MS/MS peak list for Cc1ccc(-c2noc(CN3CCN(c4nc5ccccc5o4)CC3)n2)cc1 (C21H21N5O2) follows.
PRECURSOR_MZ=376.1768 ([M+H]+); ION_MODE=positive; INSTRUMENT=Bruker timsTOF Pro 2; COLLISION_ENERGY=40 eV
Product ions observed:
[67.042, 3] C4H5N+; [80.050, 29] C5H6N+; [82.065, 100] C5H8N+; [83.060, 3] C4H7N2+; [134.061, 2]; [135.056, 47] C7H7N2O+; [147.056, 3] C8H7N2O+; [161.072, 82] C9H9N2O+; [173.071, 18] C10H9N2O+; [175.075, 4]; [185.073, 2] C11H9N2O+; [187.087, 10] C11H11N2O+; [188.085, 5]; [216.114, 80] C12H14N3O+
CCS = 190.9
